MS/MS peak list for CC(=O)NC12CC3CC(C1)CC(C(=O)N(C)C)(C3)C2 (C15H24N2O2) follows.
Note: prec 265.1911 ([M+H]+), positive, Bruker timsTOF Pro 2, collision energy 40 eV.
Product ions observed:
mz         intensity  annotation
--------------------------------
72.045     12         C3H6NO+
91.055     5
93.070     4
105.034    9
105.070    8
107.086    2
133.102    25         C10H13+
135.118    11         C10H15+
143.086    4          C11H11+
150.092    8          C9H12NO+
150.128    3          C10H16N+
161.097    14         C11H13O+
164.108    6          C10H14NO+
178.160    8          C12H20N+
206.155    100        C13H20NO+
